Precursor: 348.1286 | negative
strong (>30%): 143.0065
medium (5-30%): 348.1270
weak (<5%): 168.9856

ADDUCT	[M-H]-
FORMULA	C18H21ClFN3O
PRECURSOR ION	C18H20ClFN3O-
GROUPS	amide, benzene ring, pyrazole, aryl fluoride, aryl chloride
SMILES	Cc1cc(NC(=O)Cc2ccc(F)c(Cl)c2)n(C2CCCCC2)n1
INSTRUMENT	Orbitrap ID-X
COLLISION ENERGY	NCE 30
